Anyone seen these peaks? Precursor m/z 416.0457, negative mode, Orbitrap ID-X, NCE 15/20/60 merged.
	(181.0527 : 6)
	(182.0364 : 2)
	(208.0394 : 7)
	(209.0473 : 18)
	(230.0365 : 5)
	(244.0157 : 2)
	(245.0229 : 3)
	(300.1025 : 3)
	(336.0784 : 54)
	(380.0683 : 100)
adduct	[M+Cl]-
formula	C21H16ClNO4
fragments	380.0683 C21H15ClNO4-; 336.0784 C20H15ClNO2-; 209.0473 C13H7NO2-; 208.0394 C13H6NO2-
smiles	O=C(Nc1ccc(Cl)c(C(=O)O)c1)c1ccc(OCc2ccccc2)cc1
